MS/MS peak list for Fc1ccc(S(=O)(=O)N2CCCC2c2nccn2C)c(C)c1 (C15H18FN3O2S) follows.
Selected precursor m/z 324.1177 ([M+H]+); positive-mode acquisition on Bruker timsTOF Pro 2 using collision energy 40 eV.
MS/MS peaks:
83.0613	31	C4H7N2+
107.0611	55
109.0456	97	C7H6F+
121.0766	44	C7H9N2+
122.0846	100
135.0923	89
173.0075	62	C7H6FO2S+
324.1190	43	C15H19FN3O2S+
